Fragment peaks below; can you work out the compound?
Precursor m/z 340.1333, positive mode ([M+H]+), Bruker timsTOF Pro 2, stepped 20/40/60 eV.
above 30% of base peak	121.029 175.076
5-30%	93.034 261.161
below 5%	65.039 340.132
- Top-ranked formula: C15H21N3O4S
- How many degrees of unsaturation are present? 7
- Structural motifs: amide, sulfonamide, benzene ring, piperazine
- Inferred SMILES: NS(=O)(=O)N1CCN(C(=O)c2ccc(OCC3CC3)cc2)CC1
